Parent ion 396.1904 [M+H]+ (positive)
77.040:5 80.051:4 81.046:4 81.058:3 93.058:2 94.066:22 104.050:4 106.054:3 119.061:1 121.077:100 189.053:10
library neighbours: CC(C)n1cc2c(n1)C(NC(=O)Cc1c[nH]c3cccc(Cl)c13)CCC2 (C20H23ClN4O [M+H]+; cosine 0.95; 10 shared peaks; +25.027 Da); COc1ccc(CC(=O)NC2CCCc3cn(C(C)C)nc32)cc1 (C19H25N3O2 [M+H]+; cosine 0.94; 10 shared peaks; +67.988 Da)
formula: C20H24F3N3O2
precursor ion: C20H25F3N3O2+
rdbe: 9
smiles: CC(C)n1ncc2c1C(NC(=O)Cc1cccc(OCC(F)(F)F)c1)CCC2
instrument: Bruker timsTOF Pro 2
collision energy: 60 eV
ccs: 186.1
